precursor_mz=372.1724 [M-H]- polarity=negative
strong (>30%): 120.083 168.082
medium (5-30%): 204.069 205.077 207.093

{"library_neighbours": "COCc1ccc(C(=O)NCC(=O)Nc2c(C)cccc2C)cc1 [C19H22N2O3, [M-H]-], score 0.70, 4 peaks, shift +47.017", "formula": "C23H23N3O2", "rdbe": "14", "smiles": "c1(-c2ccccc2)ccc(C(=O)NCC(=O)Nc2ccccc2CC)c(C)n1", "instrument": "Bruker timsTOF Pro 2", "collision_energy": "60 eV", "ccs": "200.4"}
